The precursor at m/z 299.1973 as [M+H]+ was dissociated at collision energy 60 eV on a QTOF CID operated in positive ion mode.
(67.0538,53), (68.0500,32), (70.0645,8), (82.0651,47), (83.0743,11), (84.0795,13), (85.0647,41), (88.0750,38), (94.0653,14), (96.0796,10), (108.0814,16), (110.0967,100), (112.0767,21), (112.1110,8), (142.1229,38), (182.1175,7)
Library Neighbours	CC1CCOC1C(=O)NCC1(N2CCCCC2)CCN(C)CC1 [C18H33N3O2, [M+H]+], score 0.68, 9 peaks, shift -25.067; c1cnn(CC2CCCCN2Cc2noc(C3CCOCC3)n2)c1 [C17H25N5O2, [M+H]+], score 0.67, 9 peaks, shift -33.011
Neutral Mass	298.1893
Formula	C15H26N2O4
Fragments	142.1229 C8H16NO+, 112.0767 C6H10NO+, 110.0967 C7H12N+, 88.0750 C4H10NO+, 85.0647 C5H9O+, 82.0651 C5H8N+, 68.0500 C4H6N+, 67.0538 C5H7+
Smiles	COC(=O)C(C)N1CCC(NC(=O)C2CCOCC2)CC1
